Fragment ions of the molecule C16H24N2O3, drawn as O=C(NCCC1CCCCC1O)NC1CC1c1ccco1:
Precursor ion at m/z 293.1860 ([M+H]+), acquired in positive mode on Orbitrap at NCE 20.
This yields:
M/Z|int|label
124.0753|1.00|C7H10NO+
81.0331|0.21|C5H5O+
275.1755|0.10|C16H23N2O2+
107.0487|0.06|C7H7O+
293.1862|0.03|C16H25N2O3+
126.1273|0.03|C8H16N+
109.1008|0.02|C8H13+
152.1066|0.02|C9H14NO+
